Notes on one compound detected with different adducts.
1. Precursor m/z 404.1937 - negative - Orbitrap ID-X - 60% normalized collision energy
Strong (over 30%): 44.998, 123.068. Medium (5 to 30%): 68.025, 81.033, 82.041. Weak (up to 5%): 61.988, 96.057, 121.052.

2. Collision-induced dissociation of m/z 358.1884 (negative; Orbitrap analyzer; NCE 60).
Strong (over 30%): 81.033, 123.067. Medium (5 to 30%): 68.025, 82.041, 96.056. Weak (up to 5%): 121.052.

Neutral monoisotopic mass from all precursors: 359.1955 from 404.1937 as [M+HCOO]-; 359.1957 from 358.1884 as [M-H]-.
formula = C18H25N5O3
fragments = from the [M-H]- precursor, 123.067 C5H7N4-, 121.052 C5H5N4-, 82.041 C3H4N3-, 81.033 C3H3N3-, 68.025 C2H2N3-
smiles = COc1ccc(CC(C)CNC(=O)N2CCn3cnnc3C2)cc1OC
